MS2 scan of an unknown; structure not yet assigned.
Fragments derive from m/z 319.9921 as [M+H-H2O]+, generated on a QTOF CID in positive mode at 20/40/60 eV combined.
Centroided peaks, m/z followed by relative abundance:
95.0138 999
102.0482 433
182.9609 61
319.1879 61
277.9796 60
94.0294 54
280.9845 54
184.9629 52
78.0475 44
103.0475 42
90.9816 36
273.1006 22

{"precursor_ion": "C14H11BrNO3+", "formula": "C14H12BrNO4", "rdbe": "9", "groups": "carboxylic acid, amide, benzene ring, furan, aryl bromide", "smiles": "O=C(O)CC(NC(=O)c1ccco1)c1ccc(Br)cc1"}
